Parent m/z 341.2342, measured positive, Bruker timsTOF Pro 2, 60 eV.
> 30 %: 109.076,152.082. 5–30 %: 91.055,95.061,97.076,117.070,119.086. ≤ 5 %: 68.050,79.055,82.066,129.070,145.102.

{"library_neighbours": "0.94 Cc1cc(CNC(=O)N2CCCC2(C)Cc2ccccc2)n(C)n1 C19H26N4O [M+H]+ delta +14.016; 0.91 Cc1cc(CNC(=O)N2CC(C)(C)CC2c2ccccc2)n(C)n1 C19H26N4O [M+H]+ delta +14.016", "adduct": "[M+H]+", "neutral_mass": "340.2263", "formula": "C20H28N4O", "precursor_ion": "C20H29N4O+", "smiles": "CCc1ccc(C2CCCN(C(=O)NCc3cc(C)nn3C)C2)cc1"}
